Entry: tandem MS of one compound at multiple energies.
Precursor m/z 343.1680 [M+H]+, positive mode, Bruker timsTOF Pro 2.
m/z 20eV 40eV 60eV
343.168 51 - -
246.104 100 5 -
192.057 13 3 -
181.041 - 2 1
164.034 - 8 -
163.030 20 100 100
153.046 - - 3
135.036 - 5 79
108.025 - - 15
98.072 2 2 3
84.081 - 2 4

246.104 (C13H13FN3O+) dominates at low energy and 163.030 (C8H4FN2O+) at high energy.
formula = C17H19FN6O
smiles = Cc1nc(C)n(C2CCCN(C(=O)c3cc(F)cc4[nH]cnc34)C2)n1
